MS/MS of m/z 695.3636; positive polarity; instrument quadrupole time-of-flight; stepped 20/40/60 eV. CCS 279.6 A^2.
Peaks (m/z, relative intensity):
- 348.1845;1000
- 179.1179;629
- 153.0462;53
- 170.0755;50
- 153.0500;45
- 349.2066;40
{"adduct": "[2M+H]+", "formula": "C17H25N5OS", "fragments": "348.1845 C17H26N5OS+, 179.1179 C10H15N2O+, 170.0755 C7H12N3S+", "smiles": "C1(NC(=O)c2cnn(C(CC)CC)c2C)CCc2nc(N)sc2C1"}
